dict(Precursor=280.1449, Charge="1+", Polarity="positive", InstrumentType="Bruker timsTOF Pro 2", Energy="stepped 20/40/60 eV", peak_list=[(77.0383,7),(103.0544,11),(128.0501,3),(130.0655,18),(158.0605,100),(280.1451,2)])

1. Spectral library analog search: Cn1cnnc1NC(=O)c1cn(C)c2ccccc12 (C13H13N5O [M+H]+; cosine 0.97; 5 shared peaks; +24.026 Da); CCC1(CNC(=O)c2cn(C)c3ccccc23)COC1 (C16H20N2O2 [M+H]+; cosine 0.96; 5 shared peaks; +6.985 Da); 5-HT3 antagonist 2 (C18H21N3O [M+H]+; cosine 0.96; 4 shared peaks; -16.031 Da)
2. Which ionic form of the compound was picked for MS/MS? [M+H]+
3. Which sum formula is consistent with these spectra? C17H17N3O
4. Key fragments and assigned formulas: 158.0605 C10H8NO+; 130.0655 C9H8N+; 77.0383 C6H5+
5. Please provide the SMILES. CC(NC(=O)c1cn(C)c2ccccc12)c1ccccn1
